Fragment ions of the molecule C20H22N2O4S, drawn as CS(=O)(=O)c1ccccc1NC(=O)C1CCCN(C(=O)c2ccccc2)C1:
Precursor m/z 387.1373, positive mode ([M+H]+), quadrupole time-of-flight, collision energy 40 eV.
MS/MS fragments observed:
105.0342 100 C7H5O+
188.1073 13 C12H14NO+
77.0389 9 C6H5+
216.1020 3 C13H14NO2+
